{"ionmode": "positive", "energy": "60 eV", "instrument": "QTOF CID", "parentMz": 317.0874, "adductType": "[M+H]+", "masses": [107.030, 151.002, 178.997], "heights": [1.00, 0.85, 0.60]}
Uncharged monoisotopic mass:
316.0794
Candidate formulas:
C15H13FN4OS (+2.3 ppm), C20H10F2N2 (-3.4 ppm), C14H17FO5S (+6.5 ppm), C11H22Cl2N2O2S (+7.0 ppm); 66 CHNOPSFCl formulas within 10 ppm
From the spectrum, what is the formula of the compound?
C15H13FN4OS
Fragment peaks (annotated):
178.997 C9H4FOS+, 151.002 C8H4FS+
How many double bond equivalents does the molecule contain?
11
What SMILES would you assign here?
Cc1nnc2n1CCN(C(=O)c1cc3cc(F)ccc3s1)C2
Any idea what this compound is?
7-(5-fluoro-1-benzothiophene-2-carbonyl)-3-methyl-5H,6H,7H,8H-[1,2,4]triazolo[4,3-a]pyrazine
